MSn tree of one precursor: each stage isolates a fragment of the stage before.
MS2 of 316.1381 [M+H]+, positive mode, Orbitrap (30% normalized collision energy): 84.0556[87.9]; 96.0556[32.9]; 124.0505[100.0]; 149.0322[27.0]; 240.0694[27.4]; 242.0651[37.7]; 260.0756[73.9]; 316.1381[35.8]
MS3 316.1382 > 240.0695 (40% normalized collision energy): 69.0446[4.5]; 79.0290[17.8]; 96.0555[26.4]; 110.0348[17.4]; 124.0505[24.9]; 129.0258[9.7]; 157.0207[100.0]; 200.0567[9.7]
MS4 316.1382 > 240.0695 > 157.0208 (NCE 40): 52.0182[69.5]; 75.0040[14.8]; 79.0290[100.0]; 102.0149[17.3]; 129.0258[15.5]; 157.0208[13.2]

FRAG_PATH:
C13H17F3N5O+ -(C4H9F)-> C9H8F2N5O+ -(C3H5N3)-> C6H3F2N2O+
1. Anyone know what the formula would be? C13H16F3N5O
2. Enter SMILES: n1ccc(NC(=O)Cn2ccc(C(F)(F)F)n2)n1CCCC
